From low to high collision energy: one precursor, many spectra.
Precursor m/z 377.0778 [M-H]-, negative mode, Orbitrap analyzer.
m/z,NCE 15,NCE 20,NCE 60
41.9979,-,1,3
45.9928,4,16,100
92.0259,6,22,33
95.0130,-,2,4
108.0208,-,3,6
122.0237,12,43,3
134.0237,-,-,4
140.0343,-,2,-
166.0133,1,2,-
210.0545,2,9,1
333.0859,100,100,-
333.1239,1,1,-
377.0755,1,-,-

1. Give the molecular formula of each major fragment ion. 122.0237 C6H4NO2-, 92.0259 C6H4O-, 45.9928 NO2-
2. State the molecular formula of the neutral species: C20H14N2O6
3. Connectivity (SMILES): O=C(Nc1ccc(Oc2ccccc2)cc1)c1cccc([N+](=O)[O-])c1C(=O)O
